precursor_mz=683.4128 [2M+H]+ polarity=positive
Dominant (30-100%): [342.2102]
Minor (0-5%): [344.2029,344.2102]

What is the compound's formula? C18H31NO3S. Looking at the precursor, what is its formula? C36H63N2O6S2+. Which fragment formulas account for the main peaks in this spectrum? 342.2102 C18H32NO3S+. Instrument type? Bruker timsTOF Pro 2. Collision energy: 20 eV. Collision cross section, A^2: 270.1.
